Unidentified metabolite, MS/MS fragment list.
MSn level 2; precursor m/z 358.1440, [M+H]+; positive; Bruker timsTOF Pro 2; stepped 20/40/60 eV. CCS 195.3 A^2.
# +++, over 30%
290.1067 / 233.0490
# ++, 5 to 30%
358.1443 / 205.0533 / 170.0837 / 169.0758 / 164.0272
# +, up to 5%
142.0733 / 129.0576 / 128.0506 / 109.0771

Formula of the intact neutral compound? C18H20ClN5O. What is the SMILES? Cc1nn(-c2ccc(C(=O)NCCCn3cccn3)cc2)c(C)c1Cl.
